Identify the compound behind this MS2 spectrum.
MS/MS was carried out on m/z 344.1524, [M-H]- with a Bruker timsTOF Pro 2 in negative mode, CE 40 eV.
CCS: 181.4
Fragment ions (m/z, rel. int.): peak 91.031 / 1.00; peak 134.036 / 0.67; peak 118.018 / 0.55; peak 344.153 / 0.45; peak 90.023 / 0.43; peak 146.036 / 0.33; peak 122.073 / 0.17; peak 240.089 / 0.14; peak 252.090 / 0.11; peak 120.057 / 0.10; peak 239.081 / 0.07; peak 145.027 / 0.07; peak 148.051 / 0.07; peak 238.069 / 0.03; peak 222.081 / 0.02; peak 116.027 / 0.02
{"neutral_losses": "C7H8 (toluene) to 252.090", "formula": "C20H19N5O", "smiles": "N#Cc1c[nH]c(C(=O)N2CCc3c(ncn3CCc3ccccc3)C2)c1"}
